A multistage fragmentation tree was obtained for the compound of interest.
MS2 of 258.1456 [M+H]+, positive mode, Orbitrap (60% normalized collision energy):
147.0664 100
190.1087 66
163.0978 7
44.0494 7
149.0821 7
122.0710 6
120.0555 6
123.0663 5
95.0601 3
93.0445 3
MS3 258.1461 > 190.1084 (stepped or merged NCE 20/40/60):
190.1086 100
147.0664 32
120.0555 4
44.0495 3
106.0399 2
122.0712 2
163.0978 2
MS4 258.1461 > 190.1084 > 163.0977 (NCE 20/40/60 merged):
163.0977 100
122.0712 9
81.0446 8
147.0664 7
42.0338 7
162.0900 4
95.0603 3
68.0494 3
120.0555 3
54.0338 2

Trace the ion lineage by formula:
C12H16N7+ -(C3H4N2)-> C9H12N5+ -(CHN)-> C8H11N4+
{"formula": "C12H15N7", "smiles": "Cc1nc(NCCn2cccn2)c2cnn(C)c2n1"}
